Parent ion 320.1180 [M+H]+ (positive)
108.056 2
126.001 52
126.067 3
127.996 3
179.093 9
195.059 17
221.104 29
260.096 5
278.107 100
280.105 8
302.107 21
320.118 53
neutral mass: 319.1103
candidate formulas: C8H16F3N5O5 (+1.2 ppm), C14H17N5O2S (+1.3 ppm), C13H22ClN3O2S (-4.4 ppm); 52 CHNOPSFCl formulas within 10 ppm
formula: C14H17N5O2S
fragments: 302.107 C14H16N5OS+; 278.107 C12H16N5OS+; 221.104 C10H13N4O2+; 195.059 C9H11N2OS+; 126.001 C5H4NOS+
neutral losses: H2O (water) to 302.107; C2H2O (ketene) to 278.107
smiles: C(=O)(c1scnc1C)N1CCC(n2ccc(NC(C)=O)n2)C1
instrument: Bruker timsTOF Pro 2
collision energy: 20 eV
ccs: 166.8
